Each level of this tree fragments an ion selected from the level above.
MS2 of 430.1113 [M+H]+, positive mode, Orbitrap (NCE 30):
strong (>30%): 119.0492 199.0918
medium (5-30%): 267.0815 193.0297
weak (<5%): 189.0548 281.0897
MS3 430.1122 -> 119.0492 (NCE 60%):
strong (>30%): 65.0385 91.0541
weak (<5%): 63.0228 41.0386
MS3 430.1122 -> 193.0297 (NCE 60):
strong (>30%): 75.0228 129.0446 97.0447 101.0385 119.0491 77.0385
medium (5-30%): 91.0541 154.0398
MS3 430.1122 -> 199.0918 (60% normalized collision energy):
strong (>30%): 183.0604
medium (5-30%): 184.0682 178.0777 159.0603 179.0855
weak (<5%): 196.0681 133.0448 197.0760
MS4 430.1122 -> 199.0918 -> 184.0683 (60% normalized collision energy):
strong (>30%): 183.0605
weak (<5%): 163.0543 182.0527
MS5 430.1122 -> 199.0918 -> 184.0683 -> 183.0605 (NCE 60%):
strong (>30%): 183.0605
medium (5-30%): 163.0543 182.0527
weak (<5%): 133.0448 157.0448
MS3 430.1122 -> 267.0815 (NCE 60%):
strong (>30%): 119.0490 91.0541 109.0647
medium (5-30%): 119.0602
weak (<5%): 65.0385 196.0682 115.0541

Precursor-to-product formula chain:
C22H21FNO5S+ -(C14H14FNO4S)-> C8H7O+
C22H21FNO5S+ -(C8H9NO5S)-> C14H12F+ -(CH3)-> C13H9F+ -(H)-> C13H8F+
C22H21FNO5S+ -(C5H9NO3S)-> C17H12FO2+
1. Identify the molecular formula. C22H20FNO5S
2. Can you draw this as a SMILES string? Cc1ccc(C(O)=C2C(=O)C(=O)N(C3CCS(=O)(=O)C3)C2c2ccccc2F)cc1
